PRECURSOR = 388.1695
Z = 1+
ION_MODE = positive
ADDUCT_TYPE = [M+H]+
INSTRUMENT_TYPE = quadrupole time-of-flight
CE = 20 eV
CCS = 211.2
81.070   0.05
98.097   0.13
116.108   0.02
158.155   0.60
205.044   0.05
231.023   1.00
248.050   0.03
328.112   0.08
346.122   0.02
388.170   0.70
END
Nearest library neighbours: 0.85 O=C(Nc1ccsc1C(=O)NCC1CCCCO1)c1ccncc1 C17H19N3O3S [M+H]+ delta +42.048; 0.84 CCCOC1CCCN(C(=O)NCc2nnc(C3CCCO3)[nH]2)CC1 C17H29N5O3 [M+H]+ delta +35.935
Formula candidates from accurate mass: C28H21NO (-0.2 ppm), C20H25N3O3S (+1.4 ppm), C15H25F4N3O2S (+4.8 ppm), C16H26F4NO3P (+9.2 ppm); 94 CHNOPSFCl formulas within 10 ppm
Empirical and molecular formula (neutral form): C20H25N3O3S
Substructure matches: amide, pyridine, thiophene
Any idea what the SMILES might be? CC(C)OC1CCC(NC(=O)c2sccc2NC(=O)c2ccncc2)CC1
